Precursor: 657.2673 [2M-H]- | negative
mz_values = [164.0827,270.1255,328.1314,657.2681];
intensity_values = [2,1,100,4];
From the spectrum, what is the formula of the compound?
C17H19N3O4
What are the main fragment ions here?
328.1314 C17H18N3O4-
Structural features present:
carboxylic acid; amide; benzene ring; pyrimidine
Compound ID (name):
2-(4-{[1-(2,4-dimethylpyrimidin-5-yl)-N-methylformamido]methyl}phenoxy)acetic acid
Enter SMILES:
Cc1ncc(C(=O)N(C)Cc2ccc(OCC(=O)O)cc2)c(C)n1
Which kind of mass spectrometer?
Bruker timsTOF Pro 2
Which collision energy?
20 eV
Collision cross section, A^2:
252.5
